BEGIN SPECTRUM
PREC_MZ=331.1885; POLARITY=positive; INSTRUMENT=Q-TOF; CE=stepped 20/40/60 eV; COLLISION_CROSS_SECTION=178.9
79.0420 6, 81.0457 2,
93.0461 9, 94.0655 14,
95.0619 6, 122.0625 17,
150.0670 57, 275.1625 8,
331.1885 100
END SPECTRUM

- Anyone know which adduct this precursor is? [M+H]+
- Which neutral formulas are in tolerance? C16H22N6O2 (+2.4 ppm), C16H30N2OS2 (+3.8 ppm), C21H24F2O (+5.2 ppm), C17H31O2PS (+9.0 ppm), C13H23F5N4 (-9.3 ppm); 38 CHNOPSFCl formulas within 10 ppm
- Assigned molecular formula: C16H22N6O2
- Assign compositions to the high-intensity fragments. 275.1625 C13H19N6O+, 150.0670 C7H8N3O+, 95.0619 C5H7N2+, 94.0655 C6H8N+, 93.0461 C5H5N2+, 79.0420 C5H5N+
- SMILES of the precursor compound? CCc1nc(C2CCCN(C(=O)c3ccc(N(C)C)nn3)C2)no1
